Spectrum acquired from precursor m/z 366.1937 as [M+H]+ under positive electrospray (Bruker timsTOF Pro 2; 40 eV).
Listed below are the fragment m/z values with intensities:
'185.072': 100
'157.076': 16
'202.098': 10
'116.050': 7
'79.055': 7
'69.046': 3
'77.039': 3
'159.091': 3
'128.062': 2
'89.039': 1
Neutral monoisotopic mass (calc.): 365.1852. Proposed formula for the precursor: C20H24N5O2+. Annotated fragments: 202.098 C11H12N3O+; 185.072 C11H9N2O+; 157.076 C10H9N2+; 116.050 C8H6N+; 79.055 C6H7+. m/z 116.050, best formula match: C8H6N+. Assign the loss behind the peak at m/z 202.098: C9H12N2O. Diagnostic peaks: 77.039 = phenyl. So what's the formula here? C20H23N5O2. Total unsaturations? 12. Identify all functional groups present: amide, alcohol, benzene ring, pyrazole. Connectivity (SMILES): Cc1nnc2ccc(C(=O)NC3CC(Cn4cccn4)CC3O)cc2c1C.
